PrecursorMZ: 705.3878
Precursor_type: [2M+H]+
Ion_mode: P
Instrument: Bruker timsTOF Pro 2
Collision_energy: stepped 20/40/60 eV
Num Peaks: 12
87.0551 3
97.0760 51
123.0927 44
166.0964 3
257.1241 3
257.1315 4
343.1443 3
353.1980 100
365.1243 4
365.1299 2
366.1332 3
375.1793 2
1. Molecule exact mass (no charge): 352.1899
2. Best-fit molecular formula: C20H24N4O2
3. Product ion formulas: 353.1980 C20H25N4O2+, 166.0964 C8H12N3O+, 123.0927 C7H11N2+, 97.0760 C5H9N2+, 87.0551 C3H7N2O+
4. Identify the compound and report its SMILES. Cc1c(C(C)NC(=O)NCCOc2ccc3ccccc3c2)cnn1C
